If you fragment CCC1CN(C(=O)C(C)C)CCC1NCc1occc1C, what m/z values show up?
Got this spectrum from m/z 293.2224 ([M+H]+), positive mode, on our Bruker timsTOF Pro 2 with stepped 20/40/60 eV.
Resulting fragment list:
+++, above 30% of base peak at m/z 95.049 [C6H7O+] / 112.112 [C7H14N+] / 293.223 [C17H29N2O2+].
++, 5-30% at m/z 83.086 [C6H11+] / 84.081 [C5H10N+] / 97.065 [C6H9O+] / 112.076 [C6H10NO+] / 152.107 [C9H14NO+] / 182.155 [C11H20NO+] / 199.181 [C11H23N2O+].
+, below 5% at m/z 67.055 [C5H7+] / 70.065 [C4H8N+] / 145.041 / 180.139 [C11H18NO+] / 188.082 / 223.180 [C13H23N2O+].
